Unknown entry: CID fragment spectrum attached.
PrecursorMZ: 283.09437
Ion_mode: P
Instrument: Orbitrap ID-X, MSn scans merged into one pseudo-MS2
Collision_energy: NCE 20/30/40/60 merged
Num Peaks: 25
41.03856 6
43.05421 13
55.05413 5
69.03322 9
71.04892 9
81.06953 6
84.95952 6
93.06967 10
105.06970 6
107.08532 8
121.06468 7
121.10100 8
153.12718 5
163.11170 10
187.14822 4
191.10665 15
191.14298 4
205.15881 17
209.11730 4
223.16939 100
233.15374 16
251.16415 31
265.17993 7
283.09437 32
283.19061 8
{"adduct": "[M+Na]+", "formula": "C15H16O4", "smiles": "COc1ccc(CCc2cc(OC)cc(=O)o2)cc1", "name": "7,8-Dihydroyangonin"}
